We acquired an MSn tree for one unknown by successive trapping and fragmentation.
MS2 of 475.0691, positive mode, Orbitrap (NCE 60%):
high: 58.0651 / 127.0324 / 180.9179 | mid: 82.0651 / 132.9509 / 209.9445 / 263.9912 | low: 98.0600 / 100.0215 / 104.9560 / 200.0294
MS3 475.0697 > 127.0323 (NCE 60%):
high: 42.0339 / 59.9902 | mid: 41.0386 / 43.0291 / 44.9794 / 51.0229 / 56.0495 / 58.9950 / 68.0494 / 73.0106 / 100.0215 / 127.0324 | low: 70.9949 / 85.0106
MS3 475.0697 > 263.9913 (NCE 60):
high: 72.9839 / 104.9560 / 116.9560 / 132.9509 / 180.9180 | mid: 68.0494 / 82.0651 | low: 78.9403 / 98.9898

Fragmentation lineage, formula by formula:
C18H24ClN4O3S3+ -(C13H17ClN2O3S2)-> C5H7N2S+
C18H24ClN4O3S3+ -(C9H13N3OS)-> C9H11ClNO2S2+
adduct	[M+H]+
formula	C18H23ClN4O3S3
class	Piperidines / Piperidinecarboxylic acids and derivatives
smiles	CCN1CCc2nc(NC(=O)C3CCN(S(=O)(=O)c4ccc(Cl)s4)CC3)sc2C1
